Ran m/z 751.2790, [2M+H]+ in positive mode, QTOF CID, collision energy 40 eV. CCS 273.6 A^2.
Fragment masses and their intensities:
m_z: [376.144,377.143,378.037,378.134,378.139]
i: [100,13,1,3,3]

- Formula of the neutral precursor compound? C17H21N5O3S
